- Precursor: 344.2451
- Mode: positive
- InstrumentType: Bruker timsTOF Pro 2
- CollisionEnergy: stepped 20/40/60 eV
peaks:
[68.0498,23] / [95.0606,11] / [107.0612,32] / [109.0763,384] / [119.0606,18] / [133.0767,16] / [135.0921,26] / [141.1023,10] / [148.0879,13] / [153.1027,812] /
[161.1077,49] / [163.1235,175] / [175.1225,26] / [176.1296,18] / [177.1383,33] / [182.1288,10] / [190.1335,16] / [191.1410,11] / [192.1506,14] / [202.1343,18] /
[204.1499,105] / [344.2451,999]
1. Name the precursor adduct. [M+H]+
2. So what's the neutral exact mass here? 343.2372
3. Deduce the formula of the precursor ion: C19H30N5O+
4. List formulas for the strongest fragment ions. 163.1235 C10H15N2+, 153.1027 C8H13N2O+, 109.0763 C6H9N2+
5. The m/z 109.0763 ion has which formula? C6H9N2+
6. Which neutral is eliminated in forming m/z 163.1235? C9H15N3O
7. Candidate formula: C19H29N5O
8. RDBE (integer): 8
9. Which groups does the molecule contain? alcohol; secondary amine; aniline nitrogen; pyridine; piperidine; pyrazole
10. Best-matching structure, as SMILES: Cc1nn(CCO)c(C)c1CNCc1ccnc(N2CCCCC2)c1
11. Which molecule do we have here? 2-{3,5-dimethyl-4-[({[2-(piperidin-1-yl)pyridin-4-yl]methyl}amino)methyl]-1H-pyrazol-1-yl}ethan-1-ol
